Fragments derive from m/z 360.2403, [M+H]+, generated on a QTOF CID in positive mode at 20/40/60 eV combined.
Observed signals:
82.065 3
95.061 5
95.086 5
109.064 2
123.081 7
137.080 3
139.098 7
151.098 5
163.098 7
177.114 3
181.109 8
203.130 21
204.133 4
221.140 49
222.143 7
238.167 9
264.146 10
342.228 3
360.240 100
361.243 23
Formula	C19H29N5O2
Smiles	C1CCC=C(CC(=O)NCC2CC(O)CN2c2cc(N(C)C)ncn2)C1
